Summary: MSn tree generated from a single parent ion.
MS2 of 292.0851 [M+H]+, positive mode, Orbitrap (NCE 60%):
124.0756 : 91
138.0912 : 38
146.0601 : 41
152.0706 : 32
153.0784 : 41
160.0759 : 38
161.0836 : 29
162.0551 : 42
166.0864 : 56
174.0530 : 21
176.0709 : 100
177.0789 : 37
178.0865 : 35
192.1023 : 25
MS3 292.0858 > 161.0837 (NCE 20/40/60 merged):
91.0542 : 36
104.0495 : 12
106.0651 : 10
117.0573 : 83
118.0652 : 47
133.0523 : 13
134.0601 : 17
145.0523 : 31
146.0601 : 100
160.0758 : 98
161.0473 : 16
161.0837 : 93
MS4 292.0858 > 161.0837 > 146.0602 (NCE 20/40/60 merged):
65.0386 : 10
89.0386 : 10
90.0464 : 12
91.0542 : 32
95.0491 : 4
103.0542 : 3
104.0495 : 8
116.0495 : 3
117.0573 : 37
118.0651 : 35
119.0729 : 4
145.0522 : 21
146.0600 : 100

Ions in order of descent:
C11H18NO6S+ -(CH7O5S)-> C10H11NO+ -(CH3)-> C9H8NO+
Formula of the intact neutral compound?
C11H17NO6S
Assigned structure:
COc1cc(NCC(O)CS(=O)(=O)O)cc(OC)c1
